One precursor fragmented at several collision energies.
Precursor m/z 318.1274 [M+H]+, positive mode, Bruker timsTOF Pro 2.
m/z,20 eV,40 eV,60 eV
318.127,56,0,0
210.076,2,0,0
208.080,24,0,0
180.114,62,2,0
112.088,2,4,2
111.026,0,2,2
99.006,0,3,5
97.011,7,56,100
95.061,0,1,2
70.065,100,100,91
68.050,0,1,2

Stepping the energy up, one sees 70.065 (C4H8N+) lose its lead to 97.011 (C5H5S+).
Fragmentation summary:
208.080 C11H14NOS+; 180.114 C9H14N3O+; 97.011 C5H5S+; 70.065 C4H8N+
Which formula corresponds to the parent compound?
C16H19N3O2S
Assigned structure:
O=C(CCc1cccs1)N1CCCC1c1noc(C2CC2)n1
